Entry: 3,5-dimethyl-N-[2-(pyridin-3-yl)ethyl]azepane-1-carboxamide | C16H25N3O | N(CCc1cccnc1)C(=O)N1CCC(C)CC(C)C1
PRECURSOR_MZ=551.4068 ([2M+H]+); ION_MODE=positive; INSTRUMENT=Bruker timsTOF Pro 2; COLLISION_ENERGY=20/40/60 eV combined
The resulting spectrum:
128.143 3 C8H18N+
149.073 3 C8H9N2O+
171.150 9 C9H19N2O+
276.208 100 C16H26N3O+
CCS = 234.8
